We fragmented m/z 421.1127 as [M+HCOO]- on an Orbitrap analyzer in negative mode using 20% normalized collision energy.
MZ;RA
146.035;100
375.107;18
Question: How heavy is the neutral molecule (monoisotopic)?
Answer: 376.1147
Question: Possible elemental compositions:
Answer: C18H15F3N4O2 (-0.6 ppm), C11H21FN2O11 (+4.1 ppm), C14H17N8O3P (-4.3 ppm); 67 CHNOPSFCl formulas within 5 ppm
Question: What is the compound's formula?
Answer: C18H15F3N4O2
Question: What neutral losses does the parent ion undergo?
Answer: CH2O2 (formic acid from the adduct) to 375.107
Question: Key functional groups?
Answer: amide; benzene ring; trifluoromethyl
Question: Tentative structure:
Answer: O=C(CCCn1nnc2ccccc2c1=O)Nc1ccc(C(F)(F)F)cc1
